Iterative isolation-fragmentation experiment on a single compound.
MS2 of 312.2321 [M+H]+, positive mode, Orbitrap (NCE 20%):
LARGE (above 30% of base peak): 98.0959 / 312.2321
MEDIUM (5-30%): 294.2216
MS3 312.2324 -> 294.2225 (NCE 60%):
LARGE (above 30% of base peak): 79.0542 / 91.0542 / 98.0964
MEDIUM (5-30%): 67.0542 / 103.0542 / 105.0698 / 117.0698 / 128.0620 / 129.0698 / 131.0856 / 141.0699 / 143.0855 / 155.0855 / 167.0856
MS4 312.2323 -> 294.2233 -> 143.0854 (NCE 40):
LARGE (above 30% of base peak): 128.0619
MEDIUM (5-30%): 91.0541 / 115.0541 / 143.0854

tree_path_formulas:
C21H30NO+ -(H2O)-> C21H28N+ -(C10H17N)-> C11H11+
Q: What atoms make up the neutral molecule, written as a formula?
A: C21H29NO
Q: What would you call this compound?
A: biperiden
Q: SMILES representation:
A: c1ccccc1C(O)(CCN1CCCCC1)C1CC2C=CC1C2
